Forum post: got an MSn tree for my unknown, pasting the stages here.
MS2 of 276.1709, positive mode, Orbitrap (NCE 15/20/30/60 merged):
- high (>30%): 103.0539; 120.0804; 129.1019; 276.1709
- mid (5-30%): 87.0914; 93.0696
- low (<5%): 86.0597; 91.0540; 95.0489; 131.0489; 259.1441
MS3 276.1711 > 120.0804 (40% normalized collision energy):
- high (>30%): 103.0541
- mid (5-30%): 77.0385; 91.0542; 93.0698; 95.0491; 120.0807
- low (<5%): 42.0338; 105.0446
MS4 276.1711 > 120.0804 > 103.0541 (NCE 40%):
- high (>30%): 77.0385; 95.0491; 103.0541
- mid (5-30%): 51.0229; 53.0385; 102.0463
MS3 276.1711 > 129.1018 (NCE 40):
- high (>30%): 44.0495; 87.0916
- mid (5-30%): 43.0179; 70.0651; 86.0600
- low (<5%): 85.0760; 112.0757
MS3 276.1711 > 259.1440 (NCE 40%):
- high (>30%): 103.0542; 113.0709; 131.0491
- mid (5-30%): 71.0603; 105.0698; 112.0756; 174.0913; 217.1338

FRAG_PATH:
C15H22N3O2+ -(C7H12N2O2)-> C8H10N+ -(H3N)-> C8H7+
C15H22N3O2+ -(C9H9NO)-> C6H13N2O+
C15H22N3O2+ -(H3N)-> C15H19N2O2+
adduct	[M+H]+
formula	C15H21N3O2
smiles	CC(=O)N1CCN(C(=O)C(N)Cc2ccccc2)CC1
